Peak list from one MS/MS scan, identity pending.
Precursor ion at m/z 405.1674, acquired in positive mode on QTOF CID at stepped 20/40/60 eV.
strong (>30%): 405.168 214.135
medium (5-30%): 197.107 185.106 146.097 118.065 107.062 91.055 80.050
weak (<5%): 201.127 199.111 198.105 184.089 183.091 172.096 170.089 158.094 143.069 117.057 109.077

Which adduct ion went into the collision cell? [M+H]+. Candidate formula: C21H20N6O3. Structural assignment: CCc1c(NCc2nc(-c3ccc([N+](=O)[O-])cc3)no2)cnn1-c1ccccc1C.
